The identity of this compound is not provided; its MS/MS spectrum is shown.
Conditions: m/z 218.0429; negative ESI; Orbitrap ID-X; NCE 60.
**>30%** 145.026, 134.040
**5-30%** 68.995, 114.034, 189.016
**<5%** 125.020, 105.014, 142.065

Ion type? [M-H]-. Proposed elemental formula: C9H8F3NO2. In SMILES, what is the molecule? O=C(O)CNc1ccccc1C(F)(F)F.
